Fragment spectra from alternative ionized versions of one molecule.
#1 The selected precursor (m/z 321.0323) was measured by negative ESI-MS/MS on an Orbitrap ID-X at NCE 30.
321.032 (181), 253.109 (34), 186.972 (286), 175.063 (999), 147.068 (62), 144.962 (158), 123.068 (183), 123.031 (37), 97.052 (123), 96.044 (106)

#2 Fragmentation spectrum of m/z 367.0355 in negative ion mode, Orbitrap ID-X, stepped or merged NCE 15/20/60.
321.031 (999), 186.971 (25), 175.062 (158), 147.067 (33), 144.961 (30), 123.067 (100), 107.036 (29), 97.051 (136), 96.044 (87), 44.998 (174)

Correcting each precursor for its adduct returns 322.0396 from 321.0323 as [M-H]-; 322.0373 from 367.0355 as [M+HCOO]-.
Formula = C14H12Cl2N4O
Fragments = from the [M-H]- precursor, 175.063 C8H7N4O-; 147.068 C7H7N4-; 144.962 C6H3Cl2-; 97.052 C3H5N4-; 96.044 C3H4N4-
Smiles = Cc1nc(NCc2ccc(-c3cc(Cl)cc(Cl)c3)o2)n[nH]1
